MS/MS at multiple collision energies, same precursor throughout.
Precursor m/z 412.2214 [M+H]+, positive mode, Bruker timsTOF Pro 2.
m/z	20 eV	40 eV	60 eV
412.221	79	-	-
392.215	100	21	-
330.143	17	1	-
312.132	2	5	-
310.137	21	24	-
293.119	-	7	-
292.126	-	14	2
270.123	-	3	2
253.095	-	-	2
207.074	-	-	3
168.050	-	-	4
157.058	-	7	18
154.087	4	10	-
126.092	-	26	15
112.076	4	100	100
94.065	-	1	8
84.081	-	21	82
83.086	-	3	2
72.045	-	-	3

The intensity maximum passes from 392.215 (C21H28F2N3O2+) at low energy to 112.076 (C6H10NO+) at high energy.
Key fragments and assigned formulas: 392.215 C21H28F2N3O2+, 330.143 C15H19F3N3O2+, 310.137 C15H18F2N3O2+, 157.058 C7H7F2N2+, 154.087 C8H12NO2+, 126.092 C7H12NO+, 112.076 C6H10NO+, 84.081 C5H10N+. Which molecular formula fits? C21H28F3N3O2. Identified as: 1-acetyl-N-[2-(cyclohexylamino)-5-(trifluoromethyl)phenyl]piperidine-4-carboxamide. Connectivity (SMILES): CC(=O)N1CCC(C(=O)Nc2cc(C(F)(F)F)ccc2NC2CCCCC2)CC1.
